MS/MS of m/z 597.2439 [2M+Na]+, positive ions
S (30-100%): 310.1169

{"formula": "C15H17N3O3", "instrument": "Bruker timsTOF Pro 2", "collision_energy": "20 eV", "ccs": "241.5"}
